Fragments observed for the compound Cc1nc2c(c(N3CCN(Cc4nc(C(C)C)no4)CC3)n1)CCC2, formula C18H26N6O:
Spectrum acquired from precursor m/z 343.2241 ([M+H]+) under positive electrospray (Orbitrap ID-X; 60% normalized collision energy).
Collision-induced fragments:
mz,intensity,formula
82.0648,14,C5H8N+
135.0913,7,C8H11N2+
150.1022,17,C8H12N3+
161.1070,12,C10H13N2+
162.1022,8,C9H12N3+
176.1180,100,C10H14N3+
202.1337,38,C12H16N3+
231.1604,12,C13H19N4+
